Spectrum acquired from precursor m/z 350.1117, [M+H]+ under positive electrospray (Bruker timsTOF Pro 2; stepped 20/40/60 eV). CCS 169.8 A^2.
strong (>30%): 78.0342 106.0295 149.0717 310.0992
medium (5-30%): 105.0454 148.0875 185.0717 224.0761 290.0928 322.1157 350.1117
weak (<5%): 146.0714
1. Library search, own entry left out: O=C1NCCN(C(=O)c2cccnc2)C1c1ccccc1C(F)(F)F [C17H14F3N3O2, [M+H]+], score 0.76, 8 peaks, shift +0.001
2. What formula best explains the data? C17H14F3N3O2
3. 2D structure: O=C1NCCN(C(=O)c2ccccn2)C1c1ccccc1C(F)(F)F
